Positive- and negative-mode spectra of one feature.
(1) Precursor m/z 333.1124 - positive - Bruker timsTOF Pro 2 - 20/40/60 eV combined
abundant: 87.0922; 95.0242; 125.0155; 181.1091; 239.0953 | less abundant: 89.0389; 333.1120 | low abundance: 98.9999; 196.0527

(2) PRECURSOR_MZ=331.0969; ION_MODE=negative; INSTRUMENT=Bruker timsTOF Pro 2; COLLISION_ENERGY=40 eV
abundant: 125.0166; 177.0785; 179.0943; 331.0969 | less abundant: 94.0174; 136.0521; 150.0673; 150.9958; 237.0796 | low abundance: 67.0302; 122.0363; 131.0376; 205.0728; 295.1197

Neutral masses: 332.1051 from 333.1124 as [M+H]+; 332.1042 from 331.0969 as [M-H]-.
Formula: C16H17ClN4O2
Fragments: from the [M+H]+ precursor, 239.0953 C12H16ClN2O+; 181.1091 C8H13N4O+; 125.0155 C7H6Cl+; 95.0242 C4H3N2O+; 87.0922 C4H11N2+
Name: 2-(2-chlorophenyl)-1-[4-(1H-pyrazole-4-carbonyl)piperazin-1-yl]ethan-1-one
Smiles: O=C(Cc1ccccc1Cl)N1CCN(C(=O)c2cn[nH]c2)CC1
